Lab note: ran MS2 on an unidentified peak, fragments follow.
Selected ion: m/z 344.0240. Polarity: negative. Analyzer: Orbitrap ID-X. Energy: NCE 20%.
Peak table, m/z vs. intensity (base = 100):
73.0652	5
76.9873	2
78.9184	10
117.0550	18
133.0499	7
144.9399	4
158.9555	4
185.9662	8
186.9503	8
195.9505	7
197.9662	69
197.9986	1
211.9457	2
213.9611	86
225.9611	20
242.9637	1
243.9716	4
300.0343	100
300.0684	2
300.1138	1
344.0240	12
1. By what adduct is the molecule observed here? [M-H]-
2. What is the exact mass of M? 345.0324
3. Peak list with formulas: 300.0343 C11H15BrN3O2-; 225.9611 C7H5BrN3O-; 213.9611 C6H5BrN3O-; 197.9662 C6H5BrN3-; 195.9505 C6H3BrN3-; 186.9503 C5H4BrN2O-; 185.9662 C5H5BrN3-; 78.9184 Br-
4. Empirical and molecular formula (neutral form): C12H16BrN3O4
5. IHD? 6
6. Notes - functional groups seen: carboxylic acid, carbamate, imidazole, aryl bromide
7. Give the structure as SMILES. CC(C)(C)OC(=O)N1CCn2c(nc(Br)c2C(=O)O)C1
8. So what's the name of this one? 2-bromo-7-(tert-butoxycarbonyl)-5,6,7,8-tetrahydroimidazo[1,2-a]pyrazine-3-carboxylic acid
